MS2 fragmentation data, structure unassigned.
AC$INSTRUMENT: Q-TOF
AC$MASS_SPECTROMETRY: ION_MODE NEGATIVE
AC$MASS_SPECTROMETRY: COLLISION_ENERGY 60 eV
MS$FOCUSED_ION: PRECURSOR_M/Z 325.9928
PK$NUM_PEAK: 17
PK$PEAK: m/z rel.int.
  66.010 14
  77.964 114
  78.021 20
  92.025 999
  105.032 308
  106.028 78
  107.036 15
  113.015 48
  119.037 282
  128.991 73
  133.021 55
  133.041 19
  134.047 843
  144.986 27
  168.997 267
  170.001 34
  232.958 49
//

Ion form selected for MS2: [M-H]-. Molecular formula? C11H7ClFN5O2S. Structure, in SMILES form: O=S(=O)(Nc1nc2ncccn2n1)c1cc(F)ccc1Cl.
